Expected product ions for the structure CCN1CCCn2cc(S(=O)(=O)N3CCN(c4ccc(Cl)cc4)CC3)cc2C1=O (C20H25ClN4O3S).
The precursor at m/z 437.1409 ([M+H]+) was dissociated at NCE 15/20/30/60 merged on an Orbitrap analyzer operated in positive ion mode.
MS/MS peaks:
DOMINANT at m/z 154.0415 [C8H9ClN+], 437.1407 [C20H26ClN4O3S+], 241.0643 [C10H13N2O3S+].
INTERMEDIATE at m/z 196.0762, 195.0684 [C10H12ClN2+], 193.0971.
MINOR at m/z 56.0494 [C3H6N+].
